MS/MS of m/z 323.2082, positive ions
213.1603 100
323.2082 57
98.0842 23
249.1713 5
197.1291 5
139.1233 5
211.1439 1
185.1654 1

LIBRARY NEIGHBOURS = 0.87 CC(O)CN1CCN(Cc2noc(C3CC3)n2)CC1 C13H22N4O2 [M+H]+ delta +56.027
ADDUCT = [M+H]+
FORMULA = C16H26N4O3
SMILES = o1nc(CN2CCN(C(CC)C(=O)OCC)CC2)nc1C1CC1
INSTRUMENT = Bruker timsTOF Pro 2
COLLISION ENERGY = 20 eV
CCS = 182.5
